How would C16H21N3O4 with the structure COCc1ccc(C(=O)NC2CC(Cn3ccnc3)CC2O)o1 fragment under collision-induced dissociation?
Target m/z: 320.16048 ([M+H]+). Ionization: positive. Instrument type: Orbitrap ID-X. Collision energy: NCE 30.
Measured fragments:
m/z	69.04466	79.05419	81.03344	96.08073	97.06475	111.04398	124.03930	139.03902	156.06552	174.09158	193.06091	202.08633	234.11275	252.12320	288.13467	320.16074
Relative intensity	44	8	12	11	30	5	35	100	32	8	9	5	30	42	74	25
